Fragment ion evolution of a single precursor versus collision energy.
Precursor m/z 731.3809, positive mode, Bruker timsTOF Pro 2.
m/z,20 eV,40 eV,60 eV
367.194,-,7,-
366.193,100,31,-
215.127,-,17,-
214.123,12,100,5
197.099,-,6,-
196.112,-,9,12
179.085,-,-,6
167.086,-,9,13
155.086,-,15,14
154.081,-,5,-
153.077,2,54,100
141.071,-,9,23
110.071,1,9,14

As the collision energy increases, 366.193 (C20H24N5O2+) gives way to 153.077 (C6H9N4O+) as the dominant ion.
adduct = [2M+H]+
fragments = 366.193 C20H24N5O2+; 214.123 C14H16NO+; 196.112 C14H14N+; 167.086 C13H11+; 155.086 C12H11+; 153.077 C6H9N4O+; 141.071 C11H9+; 110.071 C5H8N3+
formula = C20H23N5O2
name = N-[1-(4-methyl-4H-1,2,4-triazol-3-yl)ethyl]-3-[(naphthalen-1-yl)methoxy]azetidine-1-carboxamide
smiles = CC(NC(=O)N1CC(OCc2cccc3ccccc23)C1)c1nncn1C
